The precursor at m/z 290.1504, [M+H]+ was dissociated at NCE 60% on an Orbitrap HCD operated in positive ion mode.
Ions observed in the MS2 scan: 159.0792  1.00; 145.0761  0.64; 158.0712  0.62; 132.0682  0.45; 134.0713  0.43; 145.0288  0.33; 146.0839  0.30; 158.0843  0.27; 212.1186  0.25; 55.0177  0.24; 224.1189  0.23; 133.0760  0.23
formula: C15H19N3O3
smiles: COC1C2CC3CN(c4ncc(C)cc4[N+](=O)[O-])C1C3C2
